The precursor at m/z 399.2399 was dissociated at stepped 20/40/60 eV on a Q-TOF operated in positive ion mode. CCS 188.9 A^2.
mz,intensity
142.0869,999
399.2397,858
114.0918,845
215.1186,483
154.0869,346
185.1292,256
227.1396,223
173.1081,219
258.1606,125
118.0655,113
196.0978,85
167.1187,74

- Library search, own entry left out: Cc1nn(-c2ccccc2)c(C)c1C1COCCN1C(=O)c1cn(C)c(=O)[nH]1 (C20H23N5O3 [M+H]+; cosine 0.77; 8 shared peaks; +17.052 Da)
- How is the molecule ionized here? [M+H]+
- Theoretical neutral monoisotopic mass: 398.2318
- Deduce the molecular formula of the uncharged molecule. C22H30N4O3
- Precursor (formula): C22H31N4O3+
- What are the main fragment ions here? 258.1606 C15H20N3O+, 227.1396 C11H19N2O3+, 215.1186 C13H15N2O+, 185.1292 C9H17N2O2+, 173.1081 C11H13N2+, 154.0869 C8H12NO2+, 142.0869 C7H12NO2+, 114.0918 C6H12NO+
- Name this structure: 6-[3-(3,5-dimethyl-1-phenyl-1H-pyrazol-4-yl)morpholin-4-yl]-N-methyl-6-oxohexanamide
- SMILES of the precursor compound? CNC(=O)CCCCC(=O)N1CCOCC1c1c(C)nn(-c2ccccc2)c1C
